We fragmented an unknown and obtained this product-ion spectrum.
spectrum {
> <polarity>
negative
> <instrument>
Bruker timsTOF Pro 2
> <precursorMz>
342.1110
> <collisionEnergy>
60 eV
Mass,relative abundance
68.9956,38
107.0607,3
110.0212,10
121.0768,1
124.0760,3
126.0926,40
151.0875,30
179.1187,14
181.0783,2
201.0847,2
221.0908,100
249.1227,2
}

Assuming [M-H]-, what neutral mass results? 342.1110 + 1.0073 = 343.1183 Da.
Within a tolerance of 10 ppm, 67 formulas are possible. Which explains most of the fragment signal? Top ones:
C10H14F5N7O +0.8 ppm, 99%
C12H18ClF4N5 -1.2 ppm, 100%
C12H20F3N3O3S +1.5 ppm, 100%
C10H17F4N7S -5.7 ppm, 100%
C14H21ClF3NO3 +6.0 ppm, 99%
Fragment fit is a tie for C12H20F3N3O3S and C12H18ClF4N5. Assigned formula C12H20F3N3O3S (+1.5 ppm, RDBE 3).
Assigned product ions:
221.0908 C9H12F3N2O-, loss of C3H7NO2S
179.1187 C10H15N2O-, loss of C2H4F3NO2S
126.0926 C7H12NO-, loss of C5H7F3N2O2S
110.0212 C3H3F3N-, loss of C9H16N2O3S
68.9956 CF3-, loss of C11H19N3O3S
Fragment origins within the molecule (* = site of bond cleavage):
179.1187 *N1CCC(C(=O)NC2(*)CCC2)CC1
68.9956 *C(F)(F)F
Pretty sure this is 1-(methylsulfamoyl)-N-[1-(trifluoromethyl)cyclobutyl]piperidine-4-carboxamide, C12H20F3N3O3S, SMILES O=S(=O)(NC)N1CCC(C(=O)NC2(C(F)(F)F)CCC2)CC1.
